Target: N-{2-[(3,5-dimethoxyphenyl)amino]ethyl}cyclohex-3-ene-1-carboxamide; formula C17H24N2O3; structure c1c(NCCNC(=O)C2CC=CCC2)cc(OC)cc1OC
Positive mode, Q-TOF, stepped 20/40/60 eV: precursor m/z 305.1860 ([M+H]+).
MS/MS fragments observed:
# Intense, > 30 %
98.060 152.108
# Moderate, 5–30 %
79.054 81.070 305.186
# Faint, ≤ 5 %
124.076 154.087 180.102 197.129 288.159
